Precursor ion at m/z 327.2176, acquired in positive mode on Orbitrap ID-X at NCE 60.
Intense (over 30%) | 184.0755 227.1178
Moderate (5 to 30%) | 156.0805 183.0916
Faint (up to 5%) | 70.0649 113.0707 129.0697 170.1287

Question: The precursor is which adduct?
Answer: [M+H]+
Question: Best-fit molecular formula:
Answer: C19H26N4O
Question: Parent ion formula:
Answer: C19H27N4O+
Question: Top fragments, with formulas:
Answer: 227.1178 C14H15N2O+; 184.0755 C12H10NO+; 183.0916 C12H11N2+; 156.0805 C11H10N+; 113.0707 C5H9N2O+
Question: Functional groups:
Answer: amide; tertiary amine; benzene ring; piperazine
Question: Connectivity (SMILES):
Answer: CN1CCN(CCNC(=O)c2cc(-c3ccccc3)cn2C)CC1
Question: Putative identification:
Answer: 1-METHYL-N-[2-(4-METHYLPIPERAZIN-1-YL)ETHYL]-4-PHENYL-1H-PYRROLE-2-CARBOXAMIDE
